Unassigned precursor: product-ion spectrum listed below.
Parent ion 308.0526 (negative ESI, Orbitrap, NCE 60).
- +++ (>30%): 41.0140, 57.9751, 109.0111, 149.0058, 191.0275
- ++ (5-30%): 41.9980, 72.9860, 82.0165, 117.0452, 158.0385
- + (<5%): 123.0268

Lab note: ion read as [M-H]-, so M = 308.0526 + 1.0073 = 309.0599 Da.
5 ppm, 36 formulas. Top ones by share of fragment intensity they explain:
C10H13F2N3O4S +1.3 ppm, 100%
C13H15N3O2S2 -2.2 ppm, 100%
C6H18ClFN5O2PS +2.4 ppm, 86%
C7H14F3N3O5S -2.4 ppm, 80%
C13H12FN3O3S +5.0 ppm, 100%
Rather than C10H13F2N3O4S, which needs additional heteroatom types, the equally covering C13H15N3O2S2 is selected (-2.2 ppm, RDBE 8).
Explained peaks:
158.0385 C5H8N3OS-, loss of C8H6OS
149.0058 C8H5OS-, loss of C5H9N3OS
109.0111 C6H5S-, loss of C7H9N3O2S
57.9751 CNS-, loss of C12H14N2O2S
41.9980 CNO-, loss of C12H14N2OS2; cyanate
Here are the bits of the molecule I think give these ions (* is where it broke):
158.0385 *Nc1nnc(COCC)s1
149.0058 *C(=O)CSc1ccccc1
109.0111 *Sc1ccccc1
Identified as CCOCc1nnc(NC(=O)CSc2ccccc2)s1 (molecular formula C13H15N3O2S2).
